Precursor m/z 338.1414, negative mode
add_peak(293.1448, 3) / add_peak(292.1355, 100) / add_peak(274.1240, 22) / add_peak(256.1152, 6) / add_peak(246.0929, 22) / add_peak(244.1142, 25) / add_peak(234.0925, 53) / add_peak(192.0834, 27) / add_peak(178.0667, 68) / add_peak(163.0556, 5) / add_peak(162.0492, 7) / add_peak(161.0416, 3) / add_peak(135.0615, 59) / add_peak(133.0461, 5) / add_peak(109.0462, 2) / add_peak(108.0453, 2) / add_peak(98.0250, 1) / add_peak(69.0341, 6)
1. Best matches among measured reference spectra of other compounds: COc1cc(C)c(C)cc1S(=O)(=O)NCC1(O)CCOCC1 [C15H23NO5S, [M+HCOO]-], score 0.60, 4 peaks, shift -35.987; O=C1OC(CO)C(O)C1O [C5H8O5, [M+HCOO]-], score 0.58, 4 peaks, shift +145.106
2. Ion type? [M+HCOO]-
3. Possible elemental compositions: C16H20FNO3 (+1.6 ppm), C13H25Cl2N3 (+2.2 ppm), C13H24FNO3S (-9.9 ppm); 19 CHNOPSFCl formulas within 10 ppm
4. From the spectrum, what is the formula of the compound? C16H20FNO3
5. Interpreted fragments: 292.1355 C16H19FNO3-, 274.1240 C16H17FNO2-, 244.1142 C15H15FNO-, 192.0834 C11H11FNO-, 178.0667 C13H8N-, 162.0492 C10H7FO-, 135.0615 C9H8F-, 69.0341 C4H5O-
6. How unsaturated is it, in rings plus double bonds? 7
7. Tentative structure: O=C(NCC1(O)CCOCC1)C1CC1c1ccc(F)cc1
8. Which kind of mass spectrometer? Bruker timsTOF Pro 2
9. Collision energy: 40 eV
10. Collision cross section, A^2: 181.0
